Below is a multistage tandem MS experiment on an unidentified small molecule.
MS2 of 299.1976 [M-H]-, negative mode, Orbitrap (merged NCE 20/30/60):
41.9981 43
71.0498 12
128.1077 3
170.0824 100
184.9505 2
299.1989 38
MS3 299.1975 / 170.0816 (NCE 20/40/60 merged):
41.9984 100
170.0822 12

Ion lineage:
C15H27N2O4-, minus C7H15NO gives C8H12NO3-
Neutral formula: C15H28N2O4. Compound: N-[2-(4-hydroxyoxan-4-yl)ethyl]-2-(propan-2-yl)morpholine-4-carboxamide. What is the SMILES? CC(C)C1CN(C(=O)NCCC2(O)CCOCC2)CCO1.
